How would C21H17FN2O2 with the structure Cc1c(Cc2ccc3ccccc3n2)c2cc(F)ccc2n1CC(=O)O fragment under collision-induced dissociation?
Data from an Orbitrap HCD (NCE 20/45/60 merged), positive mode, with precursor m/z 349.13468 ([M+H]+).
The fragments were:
142.06492 13
148.05545 20
162.07111 100
178.06614 29
206.06106 15
305.14475 11
349.13418 51
